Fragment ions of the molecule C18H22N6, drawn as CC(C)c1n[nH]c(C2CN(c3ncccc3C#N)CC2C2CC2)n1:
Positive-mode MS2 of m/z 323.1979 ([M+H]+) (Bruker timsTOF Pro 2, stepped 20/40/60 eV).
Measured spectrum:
BIG PEAKS (above 30% of base peak) at m/z 323.1987 [C18H23N6+] 192.1499 [C11H18N3+].
MID-SIZE PEAKS (5-30%) at m/z 132.0560 [C7H6N3+] 150.1029 [C8H12N3+] 204.1498 [C12H18N3+] 170.0718 [C10H8N3+] 112.0873 [C5H10N3+] 212.1187 [C13H14N3+] 138.1029 [C7H12N3+] 176.1185 [C10H14N3+] 162.1029 [C9H12N3+] 105.0453 [C6H5N2+].
SMALL PEAKS (below 5%) at m/z 195.0903 [C13H11N2+] 125.0952 [C6H11N3+] 188.1187 [C11H14N3+] 103.0296 [C6H3N2+] 135.0803 [C7H9N3+] 108.0577 [C5H6N3+] 124.0877 [C6H10N3+] 198.1026 [C12H12N3+].
